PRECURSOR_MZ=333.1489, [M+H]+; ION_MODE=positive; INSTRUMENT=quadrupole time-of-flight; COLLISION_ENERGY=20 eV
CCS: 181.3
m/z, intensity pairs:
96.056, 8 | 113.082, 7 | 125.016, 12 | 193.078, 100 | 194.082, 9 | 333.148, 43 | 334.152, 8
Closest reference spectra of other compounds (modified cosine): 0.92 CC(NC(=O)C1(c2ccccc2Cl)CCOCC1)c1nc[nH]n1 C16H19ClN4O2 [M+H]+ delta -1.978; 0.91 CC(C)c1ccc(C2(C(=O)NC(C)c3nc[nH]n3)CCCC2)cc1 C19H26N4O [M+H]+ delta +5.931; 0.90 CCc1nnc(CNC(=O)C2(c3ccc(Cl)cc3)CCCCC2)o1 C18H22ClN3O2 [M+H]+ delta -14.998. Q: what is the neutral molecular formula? C17H21ClN4O. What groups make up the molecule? amide; benzene ring; aryl chloride. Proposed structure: CC(NC(=O)C1(c2cccc(Cl)c2)CCCCC1)c1nc[nH]n1.
